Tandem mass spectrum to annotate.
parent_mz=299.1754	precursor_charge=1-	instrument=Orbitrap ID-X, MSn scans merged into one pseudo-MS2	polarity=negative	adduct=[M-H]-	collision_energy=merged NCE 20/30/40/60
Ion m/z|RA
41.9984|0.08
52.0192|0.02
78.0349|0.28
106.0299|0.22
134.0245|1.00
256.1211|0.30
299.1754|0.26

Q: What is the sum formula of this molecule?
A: C18H24N2O2
Q: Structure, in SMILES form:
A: CC(C)Oc1ccc(NC(=O)C(C(C)C)n2cccc2)cc1
